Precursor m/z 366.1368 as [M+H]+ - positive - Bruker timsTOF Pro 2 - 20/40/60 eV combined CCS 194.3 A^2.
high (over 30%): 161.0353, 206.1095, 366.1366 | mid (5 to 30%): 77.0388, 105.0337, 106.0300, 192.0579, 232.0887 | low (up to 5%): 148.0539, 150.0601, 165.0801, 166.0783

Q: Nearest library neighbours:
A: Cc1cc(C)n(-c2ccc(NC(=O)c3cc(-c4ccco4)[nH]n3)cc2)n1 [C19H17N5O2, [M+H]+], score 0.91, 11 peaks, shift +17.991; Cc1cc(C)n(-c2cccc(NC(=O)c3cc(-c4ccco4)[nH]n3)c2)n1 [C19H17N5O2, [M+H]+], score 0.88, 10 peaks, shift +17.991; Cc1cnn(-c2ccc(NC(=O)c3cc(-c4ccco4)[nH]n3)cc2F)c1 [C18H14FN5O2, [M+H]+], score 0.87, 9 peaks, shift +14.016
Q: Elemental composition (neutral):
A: C19H16FN5O2
Q: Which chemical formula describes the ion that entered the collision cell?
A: C19H17FN5O2+
Q: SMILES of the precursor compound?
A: Cc1cc(C)n(-c2ccc(NC(=O)c3cc(-c4ccco4)[nH]n3)cc2F)n1
